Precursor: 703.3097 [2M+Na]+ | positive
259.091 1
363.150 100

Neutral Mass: 340.1598
Formula: C17H22F2N2O3
Instrument: Bruker timsTOF Pro 2
Collision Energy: 40 eV
Ccs: 267.9
